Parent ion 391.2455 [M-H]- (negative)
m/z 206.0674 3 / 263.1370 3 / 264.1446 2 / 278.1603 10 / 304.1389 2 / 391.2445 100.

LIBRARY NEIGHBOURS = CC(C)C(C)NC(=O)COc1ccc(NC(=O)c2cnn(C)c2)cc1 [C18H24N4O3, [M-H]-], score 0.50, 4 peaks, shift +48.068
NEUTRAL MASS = 392.2536
FORMULA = C19H32N6O3
PRECURSOR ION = C19H31N6O3-
FRAGMENTS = 278.1603 C13H20N5O2-, 263.1370 C12H17N5O2-
CLASS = Purines and purine derivatives
GROUPS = amide; imidazole; pyrimidine
SMILES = CC(C)CCNC(=O)Cn1c(NCCC(C)C)nc2c1c(=O)n(C)c(=O)n2C
INSTRUMENT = Orbitrap ID-X
COLLISION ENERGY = NCE 20
